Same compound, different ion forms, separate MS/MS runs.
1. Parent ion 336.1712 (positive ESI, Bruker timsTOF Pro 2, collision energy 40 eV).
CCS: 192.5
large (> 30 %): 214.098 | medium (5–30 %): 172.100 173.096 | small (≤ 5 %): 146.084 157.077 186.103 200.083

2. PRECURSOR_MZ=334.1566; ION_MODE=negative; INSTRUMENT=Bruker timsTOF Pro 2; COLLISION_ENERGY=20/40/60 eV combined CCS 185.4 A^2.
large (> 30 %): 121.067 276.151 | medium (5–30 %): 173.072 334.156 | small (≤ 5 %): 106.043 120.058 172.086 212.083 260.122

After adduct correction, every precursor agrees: 335.1639 from 336.1712 as [M+H]+; 335.1639 from 334.1566 as [M-H]-.
Q: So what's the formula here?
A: C20H21N3O2
Q: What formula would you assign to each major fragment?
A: from the [M+H]+ precursor, 214.098 C12H12N3O+
Q: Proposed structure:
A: Cc1cccc(C)c1OCC(=O)Nc1cccc(-c2nccn2C)c1
